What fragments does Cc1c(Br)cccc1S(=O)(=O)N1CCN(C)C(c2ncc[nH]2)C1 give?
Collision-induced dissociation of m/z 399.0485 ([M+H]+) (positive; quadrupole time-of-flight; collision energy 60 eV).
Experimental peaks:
strong (>30%): 97.0769 [C5H9N2+]
medium (5-30%): 98.0848 [C5H10N2+] 82.0537 [C4H6N2+] 69.0460 [C3H5N2+] 122.0721 [C6H8N3+] 95.0611 [C5H7N2+]
weak (<5%): 81.0453 [C4H5N2+] 83.0618 [C4H7N2+]
CCS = 179.3
